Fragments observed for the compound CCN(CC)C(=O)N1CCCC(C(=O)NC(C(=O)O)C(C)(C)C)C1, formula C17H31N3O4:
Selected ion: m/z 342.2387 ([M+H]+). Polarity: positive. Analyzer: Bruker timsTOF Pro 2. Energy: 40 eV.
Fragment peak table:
strong (>30%): 84.0813 [C5H10N+] 86.0969 [C5H12N+] 100.0761 [C5H10NO+] 112.0764 [C6H10NO+] 128.0714 [C6H10NO2+] 197.1661 [C11H21N2O+] 211.1451 [C11H19N2O2+] 223.1449 [C12H19N2O2+]
CCS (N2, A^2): 184.9
